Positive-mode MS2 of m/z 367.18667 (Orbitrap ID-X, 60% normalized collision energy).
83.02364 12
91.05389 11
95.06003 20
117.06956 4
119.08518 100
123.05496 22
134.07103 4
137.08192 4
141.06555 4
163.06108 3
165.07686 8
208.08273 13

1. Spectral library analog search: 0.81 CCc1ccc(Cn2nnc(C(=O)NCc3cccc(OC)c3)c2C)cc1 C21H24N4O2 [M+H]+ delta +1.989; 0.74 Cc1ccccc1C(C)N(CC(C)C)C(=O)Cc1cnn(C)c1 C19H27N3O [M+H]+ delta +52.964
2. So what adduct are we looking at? [M]+
3. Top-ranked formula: C19H23N6O2+
4. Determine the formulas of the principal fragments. 208.08273 C8H10N5O2+; 123.05496 C6H7N2O+; 119.08518 C9H11+; 95.06003 C5H7N2+; 83.02364 C3H3N2O+
5. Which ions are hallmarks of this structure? 91.05389 = benzyl/tropylium
6. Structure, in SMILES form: CC1=NNC2=[N+](C1C)C1C(=O)N(Cc3cc(C)ccc3C)C(=O)N(C)C1=N2
